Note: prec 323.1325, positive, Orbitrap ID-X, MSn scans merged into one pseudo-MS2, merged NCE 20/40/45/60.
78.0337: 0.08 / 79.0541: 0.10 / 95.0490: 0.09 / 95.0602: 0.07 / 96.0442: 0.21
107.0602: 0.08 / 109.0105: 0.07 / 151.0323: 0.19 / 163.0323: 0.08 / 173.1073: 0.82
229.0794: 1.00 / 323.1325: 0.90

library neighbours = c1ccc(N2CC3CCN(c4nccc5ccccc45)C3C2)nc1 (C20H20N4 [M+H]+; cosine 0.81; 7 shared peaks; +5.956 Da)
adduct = [M+H]+
neutral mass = 322.1252
candidate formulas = C18H18N4S (0.0 ppm), C17H20ClFN2O (+1.3 ppm), C7H21ClF2N8S (-4.4 ppm); 25 CHNOPSFCl formulas within 5 ppm
formula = C18H18N4S
precursor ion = C18H19N4S+
fragments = 229.0794 C13H13N2S+; 173.1073 C11H13N2+; 151.0323 C7H7N2S+; 107.0602 C6H7N2+; 79.0541 C6H7+
groups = benzene ring, pyridine, pyrrolidine, thiazole
smiles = s1c(N2CCC3CN(c4ccccn4)CC32)nc2ccccc12
name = 2-[5-(pyridin-2-yl)-octahydropyrrolo[2,3-c]pyrrol-1-yl]-1,3-benzothiazole
